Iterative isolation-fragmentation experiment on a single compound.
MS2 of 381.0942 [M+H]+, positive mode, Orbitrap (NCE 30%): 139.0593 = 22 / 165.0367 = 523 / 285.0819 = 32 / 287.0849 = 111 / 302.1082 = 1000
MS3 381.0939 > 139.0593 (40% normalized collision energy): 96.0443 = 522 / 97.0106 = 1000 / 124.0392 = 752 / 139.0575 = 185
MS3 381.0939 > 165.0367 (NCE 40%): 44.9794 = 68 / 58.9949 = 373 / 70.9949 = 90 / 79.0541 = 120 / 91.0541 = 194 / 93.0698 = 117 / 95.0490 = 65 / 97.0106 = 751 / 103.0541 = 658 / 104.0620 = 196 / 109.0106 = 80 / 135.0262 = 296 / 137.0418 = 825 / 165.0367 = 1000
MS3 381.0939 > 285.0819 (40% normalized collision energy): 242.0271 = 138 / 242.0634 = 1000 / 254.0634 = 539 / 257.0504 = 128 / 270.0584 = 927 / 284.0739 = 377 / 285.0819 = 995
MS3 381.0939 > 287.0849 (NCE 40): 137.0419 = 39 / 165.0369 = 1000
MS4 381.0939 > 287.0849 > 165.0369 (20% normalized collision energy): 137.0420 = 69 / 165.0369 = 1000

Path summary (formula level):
C17H21N2O4S2+ -(C8H12N2O3S)-> C9H9OS+
C17H21N2O4S2+ -(CH6NO2S)-> C16H15NO2S+
C17H21N2O4S2+ -(C2H6O2S)-> C15H15N2O2S+ -(C6H6N2O)-> C9H9OS+
formula: C17H20N2O4S2
smiles: COc1ccc(NC(=O)c2csc3c2CCCC3)cc1NS(C)(=O)=O
